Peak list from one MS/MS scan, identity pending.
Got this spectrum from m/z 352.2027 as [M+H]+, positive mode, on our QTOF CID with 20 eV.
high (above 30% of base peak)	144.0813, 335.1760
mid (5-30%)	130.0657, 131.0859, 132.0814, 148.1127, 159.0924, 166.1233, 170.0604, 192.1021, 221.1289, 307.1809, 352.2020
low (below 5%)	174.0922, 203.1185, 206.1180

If [M+H]+ is correct, the neutral compound is 352.2027 - 1.0073 = 351.1954 Da.
32 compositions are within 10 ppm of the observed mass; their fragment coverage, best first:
C21H25N3O2 +2.1 ppm, 100%
C14H22FN9O +6.5 ppm, 93%
C16H26ClN7 +4.6 ppm, 89%
C14H25N9S +0.2 ppm, 81%
The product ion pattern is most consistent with C21H25N3O2 (mass error +2.1 ppm, RDBE 11).
Annotated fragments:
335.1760 C21H23N2O2+, loss of ammonia (H3N)
170.0604 C11H8NO+, loss of C10H18N2O
166.1233 C10H16NO+, loss of C11H10N2O
159.0924 C10H11N2+, loss of C11H15NO2; tryptophan immonium
148.1127 C10H14N+, loss of C11H12N2O2
144.0813 C10H10N+, loss of C11H16N2O2
130.0657 C9H8N+, loss of C12H18N2O2; indolylmethyl (quinolinium)
Pretty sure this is (2R)-2-amino-N-(4-hydroxy-2-phenylbutyl)-3-(1H-indol-3-yl)propanamide, C21H25N3O2, SMILES N(CC(CCO)c1ccccc1)C(=O)C(N)Cc1c[nH]c2ccccc12.
Stereo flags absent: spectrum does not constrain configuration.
